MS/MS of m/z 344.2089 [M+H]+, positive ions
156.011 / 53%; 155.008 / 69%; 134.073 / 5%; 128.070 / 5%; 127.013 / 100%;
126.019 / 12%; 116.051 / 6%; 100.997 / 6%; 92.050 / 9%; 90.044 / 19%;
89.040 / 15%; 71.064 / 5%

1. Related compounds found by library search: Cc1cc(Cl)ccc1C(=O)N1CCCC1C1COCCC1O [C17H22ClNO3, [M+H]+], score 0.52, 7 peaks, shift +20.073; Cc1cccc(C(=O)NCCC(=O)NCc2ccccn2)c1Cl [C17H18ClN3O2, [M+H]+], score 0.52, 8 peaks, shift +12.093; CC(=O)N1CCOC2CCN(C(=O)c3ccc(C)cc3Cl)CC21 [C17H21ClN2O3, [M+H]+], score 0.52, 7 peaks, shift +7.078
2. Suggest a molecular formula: C18H25N5O2
3. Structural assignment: CN(C)CC(=O)N1CCC(Cc2nc(-c3cccc(C)n3)no2)CC1
4. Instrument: Bruker timsTOF Pro 2
5. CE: 60 eV
6. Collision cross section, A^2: 172.5
